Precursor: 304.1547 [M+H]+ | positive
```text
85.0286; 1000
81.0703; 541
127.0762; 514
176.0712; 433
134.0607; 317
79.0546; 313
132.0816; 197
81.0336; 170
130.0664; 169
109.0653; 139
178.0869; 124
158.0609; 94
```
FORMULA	C17H21NO4
PRECURSOR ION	C17H22NO4+
GROUPS	carboxylic acid, amide, benzene ring
SMILES	O=C(CCC1CCCO1)Nc1ccc(C2CC2C(=O)O)cc1
NAME	rac-(1R,2R)-2-{4-[3-(oxolan-2-yl)propanamido]phenyl}cyclopropane-1-carboxylic acid
INSTRUMENT	Bruker timsTOF Pro 2
COLLISION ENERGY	40 eV
CCS	181.2
